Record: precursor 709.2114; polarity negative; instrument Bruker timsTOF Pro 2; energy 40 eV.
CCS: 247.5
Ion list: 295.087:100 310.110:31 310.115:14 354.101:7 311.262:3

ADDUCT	[2M-H]-
FORMULA	C16H21NO6S
FRAGMENTS	354.101 C16H20NO6S-; 310.110 C15H20NO4S-
GROUPS	carboxylic acid; methoxy; sulfonamide; benzene ring; piperidine
SMILES	COc1ccc(CC(=O)O)cc1S(=O)(=O)N1CCC2(CCO2)CC1
